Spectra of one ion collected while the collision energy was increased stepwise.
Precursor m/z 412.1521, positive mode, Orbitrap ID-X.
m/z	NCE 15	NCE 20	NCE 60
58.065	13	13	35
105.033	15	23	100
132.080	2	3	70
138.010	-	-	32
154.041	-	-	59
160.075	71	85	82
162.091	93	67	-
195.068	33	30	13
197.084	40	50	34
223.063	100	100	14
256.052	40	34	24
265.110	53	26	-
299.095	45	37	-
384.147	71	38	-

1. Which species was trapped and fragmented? [M+H]+
2. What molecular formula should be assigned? C21H22ClN5O2
3. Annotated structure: CCC(C(=O)N1CCN(c2cccc(Cl)c2)CC1)n1nnc2ccccc2c1=O
